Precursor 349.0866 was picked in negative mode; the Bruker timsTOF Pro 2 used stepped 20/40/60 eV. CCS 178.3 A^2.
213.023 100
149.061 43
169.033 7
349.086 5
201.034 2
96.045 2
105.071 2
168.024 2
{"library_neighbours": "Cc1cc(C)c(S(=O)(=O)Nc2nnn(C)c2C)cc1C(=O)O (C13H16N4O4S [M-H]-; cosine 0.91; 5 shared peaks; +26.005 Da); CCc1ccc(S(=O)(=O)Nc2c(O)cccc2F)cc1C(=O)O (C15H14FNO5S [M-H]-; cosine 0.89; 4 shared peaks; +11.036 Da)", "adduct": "[M-H]-", "formula": "C16H18N2O5S", "smiles": "C1CC1c1onc(C)c1NS(=O)(=O)c1cc(C(=O)O)c(C)cc1C"}
